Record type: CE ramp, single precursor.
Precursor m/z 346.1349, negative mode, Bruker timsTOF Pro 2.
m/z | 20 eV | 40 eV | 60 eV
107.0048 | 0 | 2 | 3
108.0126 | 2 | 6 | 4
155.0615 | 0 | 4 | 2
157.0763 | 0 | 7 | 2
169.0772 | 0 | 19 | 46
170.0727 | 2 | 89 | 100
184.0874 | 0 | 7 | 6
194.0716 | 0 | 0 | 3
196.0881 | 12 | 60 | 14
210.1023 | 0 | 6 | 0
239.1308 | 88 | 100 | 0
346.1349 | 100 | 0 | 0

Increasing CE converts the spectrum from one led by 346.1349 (C16H20N5O2S-) to one led by 170.0727 (C10H8N3-).
1. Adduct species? [M-H]-
2. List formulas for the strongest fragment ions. 239.1308 C14H15N4-, 196.0881 C12H10N3-, 170.0727 C10H8N3-, 169.0772 C11H9N2-
3. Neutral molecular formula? C16H21N5O2S
4. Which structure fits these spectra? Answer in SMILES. CCNS(=O)(=O)N1CCN(c2ccnc(-c3ccccc3)n2)CC1
